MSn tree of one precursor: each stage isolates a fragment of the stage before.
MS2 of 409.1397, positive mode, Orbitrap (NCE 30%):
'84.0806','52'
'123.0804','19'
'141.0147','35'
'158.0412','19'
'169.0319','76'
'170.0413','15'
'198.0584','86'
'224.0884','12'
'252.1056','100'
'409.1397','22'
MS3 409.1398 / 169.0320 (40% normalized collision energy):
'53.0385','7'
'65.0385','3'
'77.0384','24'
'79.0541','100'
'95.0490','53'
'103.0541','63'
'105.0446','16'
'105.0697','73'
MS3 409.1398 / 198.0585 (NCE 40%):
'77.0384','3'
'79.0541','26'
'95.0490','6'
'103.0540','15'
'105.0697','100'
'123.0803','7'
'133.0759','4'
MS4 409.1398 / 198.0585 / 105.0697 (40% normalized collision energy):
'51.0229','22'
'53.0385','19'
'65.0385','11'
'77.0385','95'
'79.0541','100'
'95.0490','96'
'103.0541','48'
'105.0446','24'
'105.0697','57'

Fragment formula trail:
C20H23F2N2O3S+, minus C12H14F2N2O gives C8H9O2S+
C20H23F2N2O3S+, minus C11H11F2NO gives C9H12NO2S+, minus CH3NO2S gives C8H9+
{"adduct": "[M+H]+", "formula": "C20H22F2N2O3S", "smiles": "Cc1ccc(C)c(S(=O)(=O)N2CCCC2CNC(=O)c2c(F)cccc2F)c1"}
